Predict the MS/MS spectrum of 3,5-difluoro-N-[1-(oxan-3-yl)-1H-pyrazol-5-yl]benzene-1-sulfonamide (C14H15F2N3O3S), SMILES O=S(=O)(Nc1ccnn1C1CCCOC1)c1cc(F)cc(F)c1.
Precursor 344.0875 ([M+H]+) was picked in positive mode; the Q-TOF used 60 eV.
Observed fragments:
**HIGH** 83.0480; 167.0421; 67.0546
**MID** 96.0559; 65.0393; 82.0408; 113.0183; 85.0640
**LOW** 160.9893; 166.0475; 140.0302; 164.0334
Collision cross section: 173.1
